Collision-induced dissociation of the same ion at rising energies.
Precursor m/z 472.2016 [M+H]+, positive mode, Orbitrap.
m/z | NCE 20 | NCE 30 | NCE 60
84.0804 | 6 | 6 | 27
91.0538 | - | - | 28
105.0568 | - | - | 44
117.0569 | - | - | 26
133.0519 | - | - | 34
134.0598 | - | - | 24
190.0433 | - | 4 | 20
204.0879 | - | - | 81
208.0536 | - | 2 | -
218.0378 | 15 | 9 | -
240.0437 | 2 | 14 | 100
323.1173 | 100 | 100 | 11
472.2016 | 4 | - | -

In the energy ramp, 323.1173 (C14H19N4O3S+) starts as the base peak and 240.0437 (C9H10N3O3S+) ends as it.
fragments: 323.1173 C14H19N4O3S+; 240.0437 C9H10N3O3S+; 134.0598 C8H8NO+; 117.0569 C8H7N+; 105.0568 C7H7N+; 91.0538 C7H7+; 84.0804 C5H10N+
formula: C23H29N5O4S
smiles: CCc1ccccc1NC(=O)C1CCCCN1S(=O)(=O)c1ccc2c(c1)nnn2CCOC
